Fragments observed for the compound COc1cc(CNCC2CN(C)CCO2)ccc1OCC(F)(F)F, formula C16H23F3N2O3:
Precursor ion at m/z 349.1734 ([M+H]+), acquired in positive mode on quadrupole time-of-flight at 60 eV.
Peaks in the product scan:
>30%:
219.0636 [C10H10F3O2+] / 135.0449 / 107.0501
5-30%:
137.0606 / 118.0421 / 106.0422 / 105.0346 / 90.0475 / 79.0557 / 77.0400
<5%:
122.0370 / 94.0427 / 91.0547 [C7H7+] / 89.0397 / 80.0631 [C6H8+]
